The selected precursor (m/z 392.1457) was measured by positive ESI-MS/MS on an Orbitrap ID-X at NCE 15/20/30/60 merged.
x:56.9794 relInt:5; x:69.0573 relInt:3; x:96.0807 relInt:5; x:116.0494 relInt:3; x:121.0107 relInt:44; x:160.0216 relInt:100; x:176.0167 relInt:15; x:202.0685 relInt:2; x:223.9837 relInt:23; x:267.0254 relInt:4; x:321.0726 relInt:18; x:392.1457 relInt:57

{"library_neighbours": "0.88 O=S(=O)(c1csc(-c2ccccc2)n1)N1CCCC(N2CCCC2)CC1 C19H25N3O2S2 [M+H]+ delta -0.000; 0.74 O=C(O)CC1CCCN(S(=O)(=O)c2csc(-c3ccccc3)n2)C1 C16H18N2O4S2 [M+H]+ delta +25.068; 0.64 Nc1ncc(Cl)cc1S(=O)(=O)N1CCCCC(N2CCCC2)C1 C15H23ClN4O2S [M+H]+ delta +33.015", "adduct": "[M+H]+", "formula": "C19H25N3O2S2", "fragments": "321.0726 C15H17N2O2S2+, 267.0254 C11H11N2O2S2+, 223.9837 C9H6NO2S2+, 160.0216 C9H6NS+, 96.0807 C6H10N+", "smiles": "O=S(=O)(c1cnc(-c2ccccc2)s1)N1CCCC(N2CCCC2)CC1"}
